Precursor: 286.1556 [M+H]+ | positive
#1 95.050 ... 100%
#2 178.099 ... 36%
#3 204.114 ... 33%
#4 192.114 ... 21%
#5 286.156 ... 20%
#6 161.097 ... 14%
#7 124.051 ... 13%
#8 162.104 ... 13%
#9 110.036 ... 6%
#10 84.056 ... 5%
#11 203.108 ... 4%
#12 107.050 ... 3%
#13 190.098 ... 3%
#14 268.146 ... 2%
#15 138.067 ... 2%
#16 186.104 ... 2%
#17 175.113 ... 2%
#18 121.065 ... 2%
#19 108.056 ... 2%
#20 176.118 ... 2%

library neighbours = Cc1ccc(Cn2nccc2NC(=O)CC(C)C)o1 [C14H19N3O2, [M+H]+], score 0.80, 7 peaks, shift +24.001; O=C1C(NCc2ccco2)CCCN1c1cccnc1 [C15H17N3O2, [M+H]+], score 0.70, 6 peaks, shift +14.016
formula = C16H19N3O2
precursor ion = C16H20N3O2+
smiles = Cc1ccc(Cn2nccc2NC(=O)CC2C=CCC2)o1
instrument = Bruker timsTOF Pro 2
collision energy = 20 eV
ccs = 247.2
